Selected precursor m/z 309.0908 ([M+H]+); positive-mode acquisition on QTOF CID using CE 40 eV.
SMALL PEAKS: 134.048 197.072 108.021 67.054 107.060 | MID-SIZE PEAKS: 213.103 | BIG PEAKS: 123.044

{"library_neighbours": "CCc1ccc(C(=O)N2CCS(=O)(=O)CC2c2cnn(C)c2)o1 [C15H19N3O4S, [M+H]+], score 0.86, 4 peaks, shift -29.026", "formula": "C14H16N2O4S", "smiles": "CCc1ccc(C(=O)Nc2ccccc2NS(C)(=O)=O)o1"}
